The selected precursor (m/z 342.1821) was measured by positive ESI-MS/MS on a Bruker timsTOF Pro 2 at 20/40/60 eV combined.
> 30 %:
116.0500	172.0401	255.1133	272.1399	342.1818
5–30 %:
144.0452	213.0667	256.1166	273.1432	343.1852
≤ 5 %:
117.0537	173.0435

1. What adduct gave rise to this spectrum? [M+H]+
2. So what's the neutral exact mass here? 341.1739
3. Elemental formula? C19H23N3O3
4. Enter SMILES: CC(C)C(=O)NC1CCCN(C(=O)c2cc(O)nc3ccccc23)C1
5. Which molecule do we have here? N-[1-(2-hydroxyquinoline-4-carbonyl)piperidin-3-yl]-2-methylpropanamide
